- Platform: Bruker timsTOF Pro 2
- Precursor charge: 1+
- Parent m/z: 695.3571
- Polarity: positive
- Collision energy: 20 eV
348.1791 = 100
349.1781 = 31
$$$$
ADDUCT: [2M+H]+
NEUTRAL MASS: 347.1733
FORMULA: C19H25NO5
FRAGMENTS: 348.1791 C19H26NO5+
